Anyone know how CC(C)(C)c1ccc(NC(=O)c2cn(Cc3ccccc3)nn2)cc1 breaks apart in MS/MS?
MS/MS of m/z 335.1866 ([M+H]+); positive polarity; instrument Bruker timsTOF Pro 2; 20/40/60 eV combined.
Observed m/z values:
91.0544:999[C7H7+] 103.0545:31 120.0811:55 130.0656:42[C9H8N+] 158.0606:32[C10H8NO+] 160.0638:82 160.1127:29[C11H14N+] 186.0666:31[C10H8N3O+] 251.1186:78 279.1242:57[C16H15N4O+] 279.1861:59 335.1867:131[C20H23N4O+]
